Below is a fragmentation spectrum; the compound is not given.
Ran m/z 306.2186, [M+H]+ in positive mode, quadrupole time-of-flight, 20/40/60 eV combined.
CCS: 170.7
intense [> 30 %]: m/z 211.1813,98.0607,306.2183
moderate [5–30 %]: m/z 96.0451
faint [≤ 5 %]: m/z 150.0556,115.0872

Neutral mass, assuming [M+H]+: 306.2186 - 1.0073 = 305.2113 Da.
Within 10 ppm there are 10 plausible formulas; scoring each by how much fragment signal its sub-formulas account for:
C14H28FN3O3 -0.5 ppm, 93%
C17H27N3O2 +3.3 ppm, 100%
C14H31N3O2S -7.8 ppm, 93%
The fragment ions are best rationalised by C17H27N3O2 (delta +3.3 ppm, RDBE 6).
Major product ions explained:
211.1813 C12H23N2O+, loss of C5H5NO
150.0556 C8H8NO2+, loss of C9H20N2
115.0872 C5H11N2O+, loss of C12H17NO
98.0607 C5H8NO+, loss of C12H20N2O
96.0451 C5H6NO+, loss of C12H22N2O
Which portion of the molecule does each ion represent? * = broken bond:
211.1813 *CCC(=O)NCCNC1CCCCCC1
150.0556 *C(=O)CCn1ccccc1=O
115.0872 *CCC(=O)NCCN*
98.0607 *CCNC(=O)CC*
Structure: O=C(CCn1ccccc1=O)NCCNC1CCCCCC1 (C17H27N3O2).
